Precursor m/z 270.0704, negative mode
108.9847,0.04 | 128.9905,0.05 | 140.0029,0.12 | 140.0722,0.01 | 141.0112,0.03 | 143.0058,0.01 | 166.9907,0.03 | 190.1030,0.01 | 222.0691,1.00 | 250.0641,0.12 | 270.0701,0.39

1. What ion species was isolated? [M-H]-
2. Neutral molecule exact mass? 271.0775
3. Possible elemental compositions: C13H15ClFNO2 (+0.5 ppm), C15H14NO2P (+5.4 ppm), C12H18NO2PS (-7.0 ppm), C8H15F2N3O3S (-9.4 ppm), C11H14ClF4N (+9.5 ppm); 25 CHNOPSFCl formulas within 10 ppm
4. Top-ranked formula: C13H15ClFNO2
5. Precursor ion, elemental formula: C13H14ClFNO2-
6. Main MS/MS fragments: 250.0641 C13H13ClNO2-, 222.0691 C12H13ClNO-, 128.9905 C6H3ClF-, 108.9847 C6H2Cl-
7. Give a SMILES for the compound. O=C(O)C1CCCCN1Cc1ccc(Cl)cc1F
8. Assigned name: 1-[(4-chloro-2-fluorophenyl)methyl]piperidine-2-carboxylic acid
9. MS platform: Bruker timsTOF Pro 2
10. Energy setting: 20/40/60 eV combined
